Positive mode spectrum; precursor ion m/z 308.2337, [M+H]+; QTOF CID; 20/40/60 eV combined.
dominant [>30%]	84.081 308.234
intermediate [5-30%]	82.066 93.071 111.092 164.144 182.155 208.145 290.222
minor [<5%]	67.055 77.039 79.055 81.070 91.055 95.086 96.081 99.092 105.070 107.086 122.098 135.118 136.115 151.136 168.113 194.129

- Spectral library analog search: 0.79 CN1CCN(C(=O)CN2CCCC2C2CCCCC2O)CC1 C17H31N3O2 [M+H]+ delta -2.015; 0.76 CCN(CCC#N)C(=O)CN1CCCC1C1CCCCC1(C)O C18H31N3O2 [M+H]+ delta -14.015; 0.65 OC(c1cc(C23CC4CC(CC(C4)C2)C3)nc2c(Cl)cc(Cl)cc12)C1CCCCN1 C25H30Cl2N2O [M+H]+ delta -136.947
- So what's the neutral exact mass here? 307.2260
- Based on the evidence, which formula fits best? C17H29N3O2
- Which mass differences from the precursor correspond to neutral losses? H2O (water) to 290.222
- What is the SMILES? CCN(CCC#N)C(=O)CN1CCCC1C1CCCCC1O
